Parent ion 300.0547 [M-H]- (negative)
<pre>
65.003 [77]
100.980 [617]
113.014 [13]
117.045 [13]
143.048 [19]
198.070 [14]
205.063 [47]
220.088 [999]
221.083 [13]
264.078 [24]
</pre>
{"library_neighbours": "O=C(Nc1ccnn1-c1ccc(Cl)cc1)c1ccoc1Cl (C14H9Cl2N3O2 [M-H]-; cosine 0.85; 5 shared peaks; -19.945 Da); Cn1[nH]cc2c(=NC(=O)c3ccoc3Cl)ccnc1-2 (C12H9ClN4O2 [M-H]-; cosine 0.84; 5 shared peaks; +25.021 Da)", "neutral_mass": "301.0618", "formula": "C15H12ClN3O2", "fragments": "220.088 C14H10N3-; 100.980 C4H2ClO-; 65.003 C4HO-", "smiles": "Cc1cc(NC(=O)c2ccoc2Cl)n(-c2ccccc2)n1", "instrument": "Bruker timsTOF Pro 2", "collision_energy": "40 eV", "ccs": "167.9"}
